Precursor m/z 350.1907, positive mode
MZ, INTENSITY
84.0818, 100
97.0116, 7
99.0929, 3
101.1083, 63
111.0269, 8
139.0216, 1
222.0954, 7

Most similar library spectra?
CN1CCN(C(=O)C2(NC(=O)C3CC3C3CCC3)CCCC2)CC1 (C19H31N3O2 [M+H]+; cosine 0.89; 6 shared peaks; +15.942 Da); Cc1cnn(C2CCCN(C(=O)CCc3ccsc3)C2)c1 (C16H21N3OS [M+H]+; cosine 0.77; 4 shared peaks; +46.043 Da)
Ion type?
[M+H]+
Provide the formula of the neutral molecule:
C18H27N3O2S
Structural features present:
amide, tertiary amine, piperazine, thiophene
Identify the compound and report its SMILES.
CN1CCN(C(=O)C2(NC(=O)CCc3ccsc3)CCCC2)CC1
MS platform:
Bruker timsTOF Pro 2
Collision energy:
40 eV
CCS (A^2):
177.0
